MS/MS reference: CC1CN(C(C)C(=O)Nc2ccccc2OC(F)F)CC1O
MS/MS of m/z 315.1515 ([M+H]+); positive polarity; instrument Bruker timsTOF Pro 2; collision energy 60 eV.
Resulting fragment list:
tall (over 30%): 110.097 [C7H12N+] 128.108 [C7H14NO+]
medium (5 to 30%): 95.073 [C6H9N+]
short (up to 5%): 68.050 [C4H6N+] 77.039 82.065 [C5H8N+] 84.081 [C5H10N+] 86.060 [C4H8NO+] 91.054 [C7H7+] 94.066
CCS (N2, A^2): 170.7
